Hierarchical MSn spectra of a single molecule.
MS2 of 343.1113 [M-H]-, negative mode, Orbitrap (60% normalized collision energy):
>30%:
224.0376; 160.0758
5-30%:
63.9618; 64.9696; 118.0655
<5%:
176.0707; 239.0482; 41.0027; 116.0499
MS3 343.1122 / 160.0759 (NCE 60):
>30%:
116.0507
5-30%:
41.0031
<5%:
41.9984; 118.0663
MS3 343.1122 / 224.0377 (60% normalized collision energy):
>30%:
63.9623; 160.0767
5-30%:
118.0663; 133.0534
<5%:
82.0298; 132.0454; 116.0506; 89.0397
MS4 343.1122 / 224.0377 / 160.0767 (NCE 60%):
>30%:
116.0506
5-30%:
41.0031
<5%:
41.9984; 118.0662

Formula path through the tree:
C18H19N2O3S-, minus C8H9NO2S gives C10H10NO-
C18H19N2O3S-, minus C8H9N gives C10H10NO3S-, minus O2S gives C10H10NO-
1. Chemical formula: C18H20N2O3S
2. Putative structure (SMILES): CC(=O)N1CCc2cc(S(=O)(=O)NC(C)c3ccccc3)ccc21
